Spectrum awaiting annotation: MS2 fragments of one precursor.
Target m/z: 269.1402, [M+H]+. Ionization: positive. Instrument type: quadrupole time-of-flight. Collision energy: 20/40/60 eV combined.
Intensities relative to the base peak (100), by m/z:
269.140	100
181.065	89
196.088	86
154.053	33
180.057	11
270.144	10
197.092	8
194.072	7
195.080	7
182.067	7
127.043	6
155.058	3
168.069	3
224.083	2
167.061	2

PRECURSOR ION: C15H17N4O+
FORMULA: C15H16N4O
GROUPS: amide, aniline nitrogen, nitrile, benzene ring, pyridine
SMILES: Cc1cccc2c(NCC(=O)N(C)C)c(C#N)cnc12
NAME: 2-[(3-cyano-8-methylquinolin-4-yl)amino]-N,N-dimethylacetamide
